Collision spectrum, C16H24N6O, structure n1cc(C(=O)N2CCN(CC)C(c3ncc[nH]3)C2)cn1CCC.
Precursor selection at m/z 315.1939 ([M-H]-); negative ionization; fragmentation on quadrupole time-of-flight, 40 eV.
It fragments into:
65.999:41 81.046:35 106.041:65 107.050:233 109.077:126 136.089:82 145.029:63 158.062:41 178.100:62 179.131:999 180.129:29 246.134:51
